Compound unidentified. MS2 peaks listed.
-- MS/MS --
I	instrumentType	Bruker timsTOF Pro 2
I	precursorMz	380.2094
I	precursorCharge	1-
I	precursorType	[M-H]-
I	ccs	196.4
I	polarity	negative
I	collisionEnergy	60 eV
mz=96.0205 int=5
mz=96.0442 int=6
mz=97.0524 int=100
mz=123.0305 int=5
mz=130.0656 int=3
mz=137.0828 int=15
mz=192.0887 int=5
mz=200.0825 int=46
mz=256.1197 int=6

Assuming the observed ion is [M-H]-, M is 380.2094 + 1.0073 = 381.2167 Da.
Accurate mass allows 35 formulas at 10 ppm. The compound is C21H27N5O2 (+0.5 ppm, 11 rings plus double bonds).
Subformula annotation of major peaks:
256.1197 C13H14N5O-, loss of C8H12O
137.0828 C6H9N4-, loss of C15H17NO2
123.0305 C4H3N4O-, loss of C17H23NO
97.0524 C3H5N4-, loss of C18H21NO2
96.0442 C5H6NO-, loss of C16H20N4O
Substructure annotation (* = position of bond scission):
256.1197 *N1Cc2ccccc2CC1C(=O)Nc1nnc(C)n1*
137.0828 *Nc1nnc(C)n1C1CC1
123.0305 *C(=O)Nc1nnc(C)n1*
97.0524 *Nc1nnc(C)n1*
Final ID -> Cc1nnc(NC(=O)C2Cc3ccccc3CN2C(=O)CC(C)C)n1C1CC1 | C21H27N5O2
